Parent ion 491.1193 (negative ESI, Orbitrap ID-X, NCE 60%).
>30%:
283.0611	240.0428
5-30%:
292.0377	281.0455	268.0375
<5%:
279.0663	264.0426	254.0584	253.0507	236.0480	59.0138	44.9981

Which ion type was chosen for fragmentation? [M+HCOO]-. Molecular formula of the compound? C22H22O10. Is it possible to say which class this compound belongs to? Benzenoids / Anthracenes. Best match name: Rheochrysin. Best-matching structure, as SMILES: COc1cc(OC2OC(CO)C(O)C(O)C2O)c2c(c1)C(=O)c1cc(C)cc(O)c1C2=O.
